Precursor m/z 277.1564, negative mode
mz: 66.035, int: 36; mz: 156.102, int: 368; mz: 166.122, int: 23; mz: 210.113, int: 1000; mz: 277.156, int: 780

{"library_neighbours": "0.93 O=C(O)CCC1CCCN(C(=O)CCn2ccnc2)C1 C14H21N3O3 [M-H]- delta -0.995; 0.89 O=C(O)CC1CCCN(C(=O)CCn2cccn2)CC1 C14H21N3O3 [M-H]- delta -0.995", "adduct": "[M-H]-", "formula": "C15H22N2O3", "smiles": "O=C(O)CCC1CCCN(C(=O)CCn2cccc2)C1", "instrument": "Bruker timsTOF Pro 2", "collision_energy": "20 eV", "ccs": "167.4"}
